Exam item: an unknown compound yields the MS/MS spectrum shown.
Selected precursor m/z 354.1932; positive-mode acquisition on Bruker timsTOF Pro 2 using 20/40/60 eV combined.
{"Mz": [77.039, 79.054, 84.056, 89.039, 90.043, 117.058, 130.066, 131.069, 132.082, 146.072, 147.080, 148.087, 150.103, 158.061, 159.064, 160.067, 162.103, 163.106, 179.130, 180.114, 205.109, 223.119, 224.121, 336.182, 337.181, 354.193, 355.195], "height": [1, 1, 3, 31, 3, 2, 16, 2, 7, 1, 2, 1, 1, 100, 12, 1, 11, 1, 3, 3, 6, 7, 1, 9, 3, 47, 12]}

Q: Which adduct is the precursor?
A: [M+H]+
Q: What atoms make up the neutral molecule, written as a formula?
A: C19H23N5O2
Q: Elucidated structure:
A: Cn1cnnc1C1CC(O)C(CNC(=O)c2cc3ccccc3n2C)C1
